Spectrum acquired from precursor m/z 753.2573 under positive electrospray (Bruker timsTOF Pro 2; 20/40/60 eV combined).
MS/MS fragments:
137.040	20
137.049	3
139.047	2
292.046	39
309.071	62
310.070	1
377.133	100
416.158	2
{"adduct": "[2M+H]+", "formula": "C19H21FN2O3S", "groups": "amide, sulfonamide, benzene ring, aryl fluoride", "smiles": "c1cc(S(=O)(=O)NC2CCCC2)ccc1NC(=O)c1ccc(F)cc1C"}
